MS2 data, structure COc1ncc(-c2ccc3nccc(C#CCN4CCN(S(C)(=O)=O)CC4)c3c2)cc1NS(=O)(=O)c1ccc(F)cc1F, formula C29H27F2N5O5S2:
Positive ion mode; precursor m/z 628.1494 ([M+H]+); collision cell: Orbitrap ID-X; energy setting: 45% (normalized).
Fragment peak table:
177.070 67 C6H13N2O2S+
221.095 50
222.103 64
250.098 51
251.106 100
289.121 47
